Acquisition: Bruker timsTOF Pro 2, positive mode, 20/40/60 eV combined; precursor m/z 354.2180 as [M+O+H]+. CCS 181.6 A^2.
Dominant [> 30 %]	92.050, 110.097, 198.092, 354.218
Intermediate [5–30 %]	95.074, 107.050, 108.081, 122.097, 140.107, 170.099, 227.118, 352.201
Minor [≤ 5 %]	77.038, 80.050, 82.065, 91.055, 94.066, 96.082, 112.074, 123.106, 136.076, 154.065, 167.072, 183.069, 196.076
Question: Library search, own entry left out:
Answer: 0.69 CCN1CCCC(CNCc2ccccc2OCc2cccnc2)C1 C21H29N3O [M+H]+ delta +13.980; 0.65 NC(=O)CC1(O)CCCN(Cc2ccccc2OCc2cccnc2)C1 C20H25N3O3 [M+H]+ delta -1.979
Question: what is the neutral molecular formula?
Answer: C21H27N3O
Question: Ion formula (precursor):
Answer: C21H28N3O2+
Question: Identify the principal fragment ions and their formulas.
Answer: 198.092 C13H12NO+; 122.097 C8H12N+; 110.097 C7H12N+; 108.081 C7H10N+; 92.050 C6H6N+
Question: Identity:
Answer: [(1-cyclopropylpyrrolidin-3-yl)methyl]({2-[(pyridin-3-yl)methoxy]phenyl}methyl)amine
Question: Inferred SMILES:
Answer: c1cncc(COc2ccccc2CNCC2CCN(C3CC3)C2)c1
